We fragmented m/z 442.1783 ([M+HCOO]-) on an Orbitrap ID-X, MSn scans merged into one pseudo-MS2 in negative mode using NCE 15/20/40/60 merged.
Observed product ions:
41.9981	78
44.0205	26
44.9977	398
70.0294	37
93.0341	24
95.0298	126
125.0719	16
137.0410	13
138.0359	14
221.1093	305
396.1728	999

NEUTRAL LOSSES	CH2O2 (formic acid from the adduct) to 396.1728
FORMULA	C22H24FN3O3
SMILES	C1CC(NC(=O)c2ccc(F)cc2)CCN1C(=O)C1NCCOc2ccccc21
